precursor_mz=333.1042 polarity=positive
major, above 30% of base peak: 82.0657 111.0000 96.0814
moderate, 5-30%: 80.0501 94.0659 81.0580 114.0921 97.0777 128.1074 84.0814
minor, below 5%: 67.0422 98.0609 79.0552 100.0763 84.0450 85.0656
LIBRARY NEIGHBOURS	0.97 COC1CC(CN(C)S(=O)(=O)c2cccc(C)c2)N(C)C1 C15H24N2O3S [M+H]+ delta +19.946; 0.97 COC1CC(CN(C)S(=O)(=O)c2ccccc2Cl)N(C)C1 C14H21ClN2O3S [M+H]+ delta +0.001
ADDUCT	[M+H]+
CANDIDATE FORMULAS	C14H21ClN2O3S (+2.4 ppm), C11H20Cl2F2N4O (-3.9 ppm), C9H19ClF2N6OS (-8.6 ppm), C17H14F6 (-9.2 ppm); 83 CHNOPSFCl formulas within 10 ppm
FORMULA	C14H21ClN2O3S
FRAGMENTS	111.0000 C6H4Cl+; 96.0814 C6H10N+; 94.0659 C6H8N+; 82.0657 C5H8N+; 80.0501 C5H6N+
SMILES	COC1CC(CN(C)S(=O)(=O)c2cccc(Cl)c2)N(C)C1
INSTRUMENT	Bruker timsTOF Pro 2
COLLISION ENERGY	60 eV
CCS	171.2
